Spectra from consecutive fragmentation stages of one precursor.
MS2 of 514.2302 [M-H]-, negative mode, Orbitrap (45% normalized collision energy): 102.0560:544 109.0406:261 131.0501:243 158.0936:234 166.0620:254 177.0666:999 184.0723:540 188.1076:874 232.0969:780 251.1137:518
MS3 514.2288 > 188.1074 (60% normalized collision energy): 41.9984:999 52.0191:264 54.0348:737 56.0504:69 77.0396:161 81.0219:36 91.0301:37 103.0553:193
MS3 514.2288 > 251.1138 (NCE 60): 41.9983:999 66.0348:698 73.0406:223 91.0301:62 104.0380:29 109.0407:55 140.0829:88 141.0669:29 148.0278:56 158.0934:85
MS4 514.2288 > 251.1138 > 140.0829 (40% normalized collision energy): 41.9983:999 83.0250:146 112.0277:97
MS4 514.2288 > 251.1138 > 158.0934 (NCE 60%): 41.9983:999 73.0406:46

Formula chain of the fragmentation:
C25H32N5O7- -(C13H18N4O6)-> C12H14NO-
{"formula": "C25H33N5O7", "smiles": "CCC(NC(=O)CC(NC(=O)C(CO)NC(=O)C(CC)NC(=O)c1ccc[nH]1)c1ccccc1)C(=O)O", "name": "Asterinin D"}
